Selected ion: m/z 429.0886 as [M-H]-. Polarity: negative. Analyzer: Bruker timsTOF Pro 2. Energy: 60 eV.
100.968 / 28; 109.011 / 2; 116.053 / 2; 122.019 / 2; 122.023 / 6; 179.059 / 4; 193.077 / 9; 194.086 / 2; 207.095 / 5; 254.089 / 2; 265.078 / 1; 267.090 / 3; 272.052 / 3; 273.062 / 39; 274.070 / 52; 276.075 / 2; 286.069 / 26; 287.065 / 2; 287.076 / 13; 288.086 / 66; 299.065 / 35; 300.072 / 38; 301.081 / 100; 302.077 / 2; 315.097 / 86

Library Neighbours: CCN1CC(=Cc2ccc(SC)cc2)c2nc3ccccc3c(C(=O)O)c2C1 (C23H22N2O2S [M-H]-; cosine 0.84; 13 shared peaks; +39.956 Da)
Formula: C22H17F3N2O2S
Precursor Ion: C22H16F3N2O2S-
Smiles: C(F)(F)(F)Sc1ccc(C=C2CN(C)Cc3c2nc2ccccc2c3C(=O)O)cc1
